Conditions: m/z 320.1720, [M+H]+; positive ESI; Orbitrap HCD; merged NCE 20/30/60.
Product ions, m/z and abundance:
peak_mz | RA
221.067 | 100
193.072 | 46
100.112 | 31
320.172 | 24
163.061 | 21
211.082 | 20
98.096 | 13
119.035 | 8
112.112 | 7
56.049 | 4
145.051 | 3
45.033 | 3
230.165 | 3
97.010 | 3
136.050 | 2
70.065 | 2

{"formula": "C15H21N5O3", "smiles": "CC1CCN(C(=O)Cn2cnc3c(cnn3CCO)c2=O)CC1"}
